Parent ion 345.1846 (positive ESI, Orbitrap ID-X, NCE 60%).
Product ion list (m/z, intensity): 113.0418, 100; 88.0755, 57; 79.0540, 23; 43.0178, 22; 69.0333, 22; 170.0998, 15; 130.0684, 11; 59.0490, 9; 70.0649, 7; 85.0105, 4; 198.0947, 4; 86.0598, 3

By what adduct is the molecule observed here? [M+H]+. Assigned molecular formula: C16H28N2O4S. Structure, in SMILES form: CC(=O)OC(C)(C)C(=O)NCC1(N2CCOCC2)CCSCC1.
